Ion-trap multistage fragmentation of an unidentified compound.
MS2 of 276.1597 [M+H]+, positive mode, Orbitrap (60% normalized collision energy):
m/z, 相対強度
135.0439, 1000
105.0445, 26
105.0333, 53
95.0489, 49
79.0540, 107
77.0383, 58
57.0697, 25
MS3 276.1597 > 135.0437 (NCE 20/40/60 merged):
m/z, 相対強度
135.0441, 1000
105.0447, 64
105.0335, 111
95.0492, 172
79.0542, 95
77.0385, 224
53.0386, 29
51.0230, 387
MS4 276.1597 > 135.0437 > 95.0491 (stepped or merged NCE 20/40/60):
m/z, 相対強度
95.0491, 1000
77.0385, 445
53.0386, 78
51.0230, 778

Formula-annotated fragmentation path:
C16H22NO3+ -(C8H15NO)-> C8H7O2+ -(C2O)-> C6H7O+
Formula: C16H21NO3
Class: Organoheterocyclic compounds / Benzodioxoles
Name: (4E)-N-Isobutyl-5-(1,3-benzodioxol-5-yl)-4-pentenamide
Smiles: CC(C)CNC(=O)CCC=Cc1ccc2c(c1)OCO2
